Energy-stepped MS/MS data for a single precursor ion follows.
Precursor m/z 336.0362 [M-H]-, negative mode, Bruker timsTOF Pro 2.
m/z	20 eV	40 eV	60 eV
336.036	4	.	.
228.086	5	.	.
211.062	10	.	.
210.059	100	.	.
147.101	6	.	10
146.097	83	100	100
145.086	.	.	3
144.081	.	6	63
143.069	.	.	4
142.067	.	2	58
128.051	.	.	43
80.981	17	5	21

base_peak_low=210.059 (C10H12NO2S-); base_peak_high=146.097 (C10H12N-)
FORMULA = C15H15NO4S2
SMILES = c1cccc2c1C(C)CCN2S(=O)(=O)c1cc(C(=O)O)cs1
